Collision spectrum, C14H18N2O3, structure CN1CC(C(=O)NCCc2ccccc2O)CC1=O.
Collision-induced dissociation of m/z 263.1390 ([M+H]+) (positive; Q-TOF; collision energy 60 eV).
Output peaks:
strong (>30%): 77.039 91.055 103.055
medium (5-30%): 93.070 98.061 121.065
weak (<5%): 78.047 102.047
CCS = 157.0
